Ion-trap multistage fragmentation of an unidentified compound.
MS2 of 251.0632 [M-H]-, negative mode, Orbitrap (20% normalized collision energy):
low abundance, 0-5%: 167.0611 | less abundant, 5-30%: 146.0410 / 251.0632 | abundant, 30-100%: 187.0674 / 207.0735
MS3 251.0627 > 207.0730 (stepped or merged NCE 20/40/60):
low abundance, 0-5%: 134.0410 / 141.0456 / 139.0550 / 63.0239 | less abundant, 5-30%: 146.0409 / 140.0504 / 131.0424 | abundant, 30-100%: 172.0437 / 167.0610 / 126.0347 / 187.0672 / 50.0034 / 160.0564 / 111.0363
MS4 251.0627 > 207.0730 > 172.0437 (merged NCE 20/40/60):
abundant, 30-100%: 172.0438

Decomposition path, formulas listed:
C12H9F2N2O2- -(CO2)-> C11H9F2N2- -(CH4F)-> C10H5FN2-
Formula: C12H10F2N2O2
Smiles: Cc1nn(-c2ccccc2)c(C(F)F)c1C(=O)O
Name: 5-(difluoromethyl)-3-methyl-1-phenyl-1H-pyrazole-4-carboxylic acid
